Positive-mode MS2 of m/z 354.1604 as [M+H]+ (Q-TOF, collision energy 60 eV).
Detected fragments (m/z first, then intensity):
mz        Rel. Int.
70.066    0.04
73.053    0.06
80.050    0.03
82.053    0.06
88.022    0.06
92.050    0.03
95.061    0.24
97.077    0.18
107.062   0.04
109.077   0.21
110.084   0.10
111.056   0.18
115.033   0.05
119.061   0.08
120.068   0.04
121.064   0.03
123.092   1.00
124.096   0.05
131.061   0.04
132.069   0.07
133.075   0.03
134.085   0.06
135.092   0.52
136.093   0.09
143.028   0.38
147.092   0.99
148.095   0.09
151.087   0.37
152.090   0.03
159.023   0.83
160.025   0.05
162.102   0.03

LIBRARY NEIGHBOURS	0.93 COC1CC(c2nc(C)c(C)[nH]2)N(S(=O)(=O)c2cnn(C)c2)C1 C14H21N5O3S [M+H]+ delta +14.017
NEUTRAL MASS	353.1522
FORMULA	C15H23N5O3S
PRECURSOR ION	C15H24N5O3S+
FRAGMENTS	147.092 C9H11N2+; 135.092 C8H11N2+; 123.092 C7H11N2+
GROUPS	methoxy; sulfonamide; pyrrolidine; imidazole; pyrazole
NAME	2-[(2S,4R)-1-[(1,5-dimethyl-1H-pyrazol-4-yl)sulfonyl]-4-methoxypyrrolidin-2-yl]-4,5-dimethyl-1H-imidazole
SMILES	COC1CC(c2nc(C)c(C)[nH]2)N(S(=O)(=O)c2cnn(C)c2C)C1
